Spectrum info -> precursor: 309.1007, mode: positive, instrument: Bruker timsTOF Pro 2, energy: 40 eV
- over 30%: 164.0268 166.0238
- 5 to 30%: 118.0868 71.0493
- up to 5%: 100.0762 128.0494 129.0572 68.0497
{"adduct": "[M+H]+", "fragments": "164.0268 C9H7ClN+; 118.0868 C5H12NO2+; 71.0493 C4H7O+", "formula": "C15H17ClN2O3", "rdbe": "8", "smiles": "COCC1(O)CN(C(=O)Cc2c[nH]c3cccc(Cl)c23)C1"}
